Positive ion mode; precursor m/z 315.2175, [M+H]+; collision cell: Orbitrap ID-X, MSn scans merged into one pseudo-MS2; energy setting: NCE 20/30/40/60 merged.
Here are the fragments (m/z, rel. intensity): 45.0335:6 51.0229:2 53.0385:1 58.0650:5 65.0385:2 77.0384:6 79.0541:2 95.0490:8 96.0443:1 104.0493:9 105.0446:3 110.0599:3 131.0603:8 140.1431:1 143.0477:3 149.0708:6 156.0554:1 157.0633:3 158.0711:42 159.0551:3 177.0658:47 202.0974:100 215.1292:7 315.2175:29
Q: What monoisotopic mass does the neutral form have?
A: 314.2107
Q: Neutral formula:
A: C18H26N4O
Q: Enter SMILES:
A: Cc1ccn2cc(C(=O)NCCN(C)C3CCCCC3)nc2c1
Q: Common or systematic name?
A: N-{2-[cyclohexyl(methyl)amino]ethyl}-7-methylimidazo[1,2-a]pyridine-2-carboxamide
